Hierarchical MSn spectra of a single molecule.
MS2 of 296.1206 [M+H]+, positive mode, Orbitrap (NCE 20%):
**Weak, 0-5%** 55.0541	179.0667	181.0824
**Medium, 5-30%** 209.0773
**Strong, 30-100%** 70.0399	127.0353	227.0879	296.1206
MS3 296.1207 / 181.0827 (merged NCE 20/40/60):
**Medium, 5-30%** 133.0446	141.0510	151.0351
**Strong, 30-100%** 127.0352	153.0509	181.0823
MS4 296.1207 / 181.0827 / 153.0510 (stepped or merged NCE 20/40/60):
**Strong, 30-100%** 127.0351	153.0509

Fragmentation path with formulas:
C14H16F2N3O2+, minus C3H5N3O2 gives C11H11F2+, minus C2H4 gives C9H7F2+
Formula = C14H15F2N3O2
Smiles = OCC1COC(Cn2cncn2)(c2ccc(F)cc2F)C1
